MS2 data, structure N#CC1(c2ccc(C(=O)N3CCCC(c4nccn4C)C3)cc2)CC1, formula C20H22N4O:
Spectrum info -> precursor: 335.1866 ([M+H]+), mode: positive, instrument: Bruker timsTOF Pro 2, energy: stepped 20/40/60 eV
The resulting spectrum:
115.055 27 C9H7+
141.059 7 C10H7N+
142.066 10 C10H8N+
149.108 3 C9H13N2+
170.062 56 C11H8NO+
335.188 100 C20H23N4O+
